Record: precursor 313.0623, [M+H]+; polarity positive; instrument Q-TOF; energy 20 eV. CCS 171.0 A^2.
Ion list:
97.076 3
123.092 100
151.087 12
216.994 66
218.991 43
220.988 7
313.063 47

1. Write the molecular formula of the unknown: C13H14Cl2N4O
2. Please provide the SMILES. Cc1cc(C)n(C(C)C(=O)Nc2cc(Cl)c(Cl)cn2)n1
